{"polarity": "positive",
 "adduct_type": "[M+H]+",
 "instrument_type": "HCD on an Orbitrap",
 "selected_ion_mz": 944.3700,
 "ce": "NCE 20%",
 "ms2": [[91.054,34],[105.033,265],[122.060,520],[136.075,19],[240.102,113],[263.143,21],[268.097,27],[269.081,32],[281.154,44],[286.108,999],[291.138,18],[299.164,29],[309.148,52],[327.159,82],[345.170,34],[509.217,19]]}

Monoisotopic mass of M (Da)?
943.3626
Proposed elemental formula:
C50H57NO17
Can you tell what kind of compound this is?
Lipids and lipid-like molecules / Prenol lipids
Elucidated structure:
CC(=O)OC12COC1CC(OC1OCC(O)C(O)C1O)C1(C)C(=O)C(O)C3=C(C)C(OC(=O)C(O)C(NC(=O)c4ccccc4)c4ccccc4)CC(O)(C(OC(=O)c4ccccc4)C21)C3(C)C
What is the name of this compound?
10-Deacetyl-7-xylosyl Paclitaxel
In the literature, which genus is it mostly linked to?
Taxus
